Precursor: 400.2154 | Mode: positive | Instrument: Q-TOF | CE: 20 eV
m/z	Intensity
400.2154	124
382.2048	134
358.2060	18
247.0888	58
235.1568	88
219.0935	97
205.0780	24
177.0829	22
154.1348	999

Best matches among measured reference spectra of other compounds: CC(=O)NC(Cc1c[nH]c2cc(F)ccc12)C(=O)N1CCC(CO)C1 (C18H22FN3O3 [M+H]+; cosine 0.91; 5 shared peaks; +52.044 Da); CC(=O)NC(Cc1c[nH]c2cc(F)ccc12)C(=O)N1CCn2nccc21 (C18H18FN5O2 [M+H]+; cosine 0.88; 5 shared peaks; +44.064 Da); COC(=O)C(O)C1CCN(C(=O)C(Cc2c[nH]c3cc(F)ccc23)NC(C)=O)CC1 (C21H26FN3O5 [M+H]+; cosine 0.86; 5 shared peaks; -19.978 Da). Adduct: [M+H]+. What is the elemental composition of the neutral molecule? C21H26FN5O2. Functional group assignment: amide; benzene ring; indole; pyrazole; aryl fluoride. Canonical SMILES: CC(=O)NC(Cc1c[nH]c2cc(F)ccc12)C(=O)Nc1cc(CC(C)(C)C)[nH]n1.
